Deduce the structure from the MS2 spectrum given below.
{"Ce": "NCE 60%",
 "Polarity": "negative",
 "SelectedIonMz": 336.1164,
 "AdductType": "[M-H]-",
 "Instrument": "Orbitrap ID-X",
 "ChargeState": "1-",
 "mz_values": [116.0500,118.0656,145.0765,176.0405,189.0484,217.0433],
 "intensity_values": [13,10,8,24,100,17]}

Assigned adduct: [M-H]-. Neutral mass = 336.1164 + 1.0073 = 337.1237 Da.
Mass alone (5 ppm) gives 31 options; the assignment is C19H19N3OS, error -3.6 ppm, RDBE 12.
So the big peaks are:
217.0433 C11H9N2OS-, loss of C8H9N
189.0484 C10H9N2S-, loss of C9H9NO
176.0405 C9H8N2S-, loss of C10H10NO
145.0765 C9H9N2-, loss of C10H9NOS
118.0656 C8H8N-, loss of C11H10N2OS
116.0500 C8H6N-, loss of C11H12N2OS
With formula C19H19N3OS, the structure that explains the spectrum is Cc1cc2nc(SCC(=O)N3CCc4ccccc43)[nH]c2cc1C.
